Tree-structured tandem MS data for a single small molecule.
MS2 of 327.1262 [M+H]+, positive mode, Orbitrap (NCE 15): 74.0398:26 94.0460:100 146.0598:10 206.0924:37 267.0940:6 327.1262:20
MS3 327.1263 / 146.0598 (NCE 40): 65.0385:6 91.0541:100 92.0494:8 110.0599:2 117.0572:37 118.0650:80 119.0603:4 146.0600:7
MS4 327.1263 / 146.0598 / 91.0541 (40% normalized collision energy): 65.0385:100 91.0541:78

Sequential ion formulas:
C14H17F2N4O3+, minus C5H9F2N3O2 gives C9H8NO+, minus C2HNO gives C7H7+
- Formula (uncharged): C14H16F2N4O3
- SMILES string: NC(CC(F)F)C(=O)Nc1ccc(C2CC(=O)NC(=O)N2)cc1
